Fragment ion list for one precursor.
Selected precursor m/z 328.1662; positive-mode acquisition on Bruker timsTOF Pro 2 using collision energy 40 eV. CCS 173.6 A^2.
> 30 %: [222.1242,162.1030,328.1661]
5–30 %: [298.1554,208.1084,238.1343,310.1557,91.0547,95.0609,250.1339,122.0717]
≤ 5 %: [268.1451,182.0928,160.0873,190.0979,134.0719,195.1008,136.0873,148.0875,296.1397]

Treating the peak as [M+H]+ leaves a neutral of 328.1662 - 1.0073 = 327.1589 Da.
Candidates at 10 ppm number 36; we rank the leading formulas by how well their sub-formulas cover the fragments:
C18H21N3O3 +1.9 ppm, 98%
C12H22N7O2P +5.1 ppm, 88%
C11H18FN9O2 +6.6 ppm, 88%
Selected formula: C18H21N3O3 (error +1.9 ppm, RDBE 10).
Annotated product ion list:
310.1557 C18H20N3O2+, loss of water (H2O)
298.1554 C17H20N3O2+, loss of formaldehyde (CH2O)
250.1339 C16H16N3+, loss of C2H6O3
238.1343 C15H16N3+, loss of C3H6O3
222.1242 C11H16N3O2+, loss of C7H6O
208.1084 C10H14N3O2+, loss of C8H8O
162.1030 C9H12N3+, loss of C9H10O3
122.0717 C6H8N3+, loss of C12H14O3
91.0547 C7H7+, loss of C11H15N3O3; benzyl/tropylium
Correct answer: COC(=O)C1CCn2c(nnc2C2CCOC2c2ccccc2)C1 with formula C18H21N3O3
